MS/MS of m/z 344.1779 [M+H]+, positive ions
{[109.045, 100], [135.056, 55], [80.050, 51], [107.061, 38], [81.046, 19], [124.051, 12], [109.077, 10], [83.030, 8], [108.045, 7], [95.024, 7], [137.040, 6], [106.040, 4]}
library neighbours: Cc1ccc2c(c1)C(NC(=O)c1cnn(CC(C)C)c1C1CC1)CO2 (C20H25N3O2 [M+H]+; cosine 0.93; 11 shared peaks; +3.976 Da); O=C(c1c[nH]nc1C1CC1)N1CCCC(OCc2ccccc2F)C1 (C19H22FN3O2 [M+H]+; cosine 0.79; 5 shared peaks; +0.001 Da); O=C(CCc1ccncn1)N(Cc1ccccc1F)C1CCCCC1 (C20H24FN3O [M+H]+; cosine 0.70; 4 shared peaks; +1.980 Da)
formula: C19H22FN3O2
smiles: CC(C)Cn1ncc(C(=O)NC2COc3cccc(F)c32)c1C1CC1
instrument: Bruker timsTOF Pro 2
collision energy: 60 eV
ccs: 186.0
